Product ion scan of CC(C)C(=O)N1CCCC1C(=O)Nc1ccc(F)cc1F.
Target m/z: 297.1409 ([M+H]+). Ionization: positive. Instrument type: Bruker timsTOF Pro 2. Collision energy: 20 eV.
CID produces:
140.1079 100 C8H14NO+
168.1033 23 C9H14NO2+
70.0668 8 C4H8N+
CCS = 235.5
